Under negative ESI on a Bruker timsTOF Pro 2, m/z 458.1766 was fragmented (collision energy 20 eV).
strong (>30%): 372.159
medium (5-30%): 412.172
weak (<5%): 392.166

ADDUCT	[M+HCOO]-
FORMULA	C17H22F3N7O2
FRAGMENTS	412.172 C17H21F3N7O2-; 372.159 C17H19FN7O2-
GROUPS	amide; morpholine; pyrazole; trifluoromethyl
SMILES	Cc1nn(CC(F)(F)F)c(C)c1C1COCCN1C(=O)c1nc2n(n1)CCCN2
